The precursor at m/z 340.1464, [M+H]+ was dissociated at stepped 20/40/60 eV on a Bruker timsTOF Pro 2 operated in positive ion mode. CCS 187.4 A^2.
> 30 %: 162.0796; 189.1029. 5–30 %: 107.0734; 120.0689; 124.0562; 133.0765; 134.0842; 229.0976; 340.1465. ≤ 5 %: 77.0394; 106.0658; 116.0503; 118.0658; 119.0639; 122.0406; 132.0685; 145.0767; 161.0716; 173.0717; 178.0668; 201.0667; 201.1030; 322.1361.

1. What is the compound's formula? C19H18FN3O2
2. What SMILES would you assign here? O=C1CCc2cc(NC3CCN(c4ccccc4F)C3=O)ccc2N1
